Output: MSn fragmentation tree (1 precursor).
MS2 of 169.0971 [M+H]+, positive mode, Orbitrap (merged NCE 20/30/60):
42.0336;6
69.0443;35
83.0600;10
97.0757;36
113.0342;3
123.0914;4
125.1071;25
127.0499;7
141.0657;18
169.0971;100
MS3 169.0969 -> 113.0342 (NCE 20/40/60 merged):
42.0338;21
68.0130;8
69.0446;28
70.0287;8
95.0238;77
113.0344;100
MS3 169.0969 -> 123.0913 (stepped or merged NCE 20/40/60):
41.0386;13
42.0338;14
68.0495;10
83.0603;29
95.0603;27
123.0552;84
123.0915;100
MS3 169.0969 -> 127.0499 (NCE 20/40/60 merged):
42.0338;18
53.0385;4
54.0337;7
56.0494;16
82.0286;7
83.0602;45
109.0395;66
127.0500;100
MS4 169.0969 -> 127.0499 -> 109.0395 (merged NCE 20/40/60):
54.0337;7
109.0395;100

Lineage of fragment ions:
C8H13N2O2+ -(C4H8)-> C4H5N2O2+
C8H13N2O2+ -(CH2O2)-> C7H11N2+
C8H13N2O2+ -(C3H6)-> C5H7N2O2+ -(H2O)-> C5H5N2O+
1. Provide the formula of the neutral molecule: C8H12N2O2
2. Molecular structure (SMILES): CCc1c(C(=O)O)cnn1CC
